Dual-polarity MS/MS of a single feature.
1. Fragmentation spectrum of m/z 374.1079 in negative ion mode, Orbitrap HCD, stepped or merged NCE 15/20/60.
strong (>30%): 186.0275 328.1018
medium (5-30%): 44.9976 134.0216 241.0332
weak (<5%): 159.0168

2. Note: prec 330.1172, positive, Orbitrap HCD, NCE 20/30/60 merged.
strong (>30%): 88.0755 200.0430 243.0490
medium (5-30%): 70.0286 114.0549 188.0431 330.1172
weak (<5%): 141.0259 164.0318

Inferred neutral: 329.1097 from 374.1079 as [M+HCOO]-, 329.1099 from 330.1172 as [M+H]+
formula: C13H14F3N5O2
fragments: from the [M+H]+ precursor, 243.0490 C9H6F3N4O+, 200.0430 C8H5F3N3+, 114.0549 C5H8NO2+, 88.0755 C4H10NO+, 70.0286 C3H4NO+
smiles: O=C(NCc1nnc2cc(C(F)(F)F)ccn12)N1CCOCC1
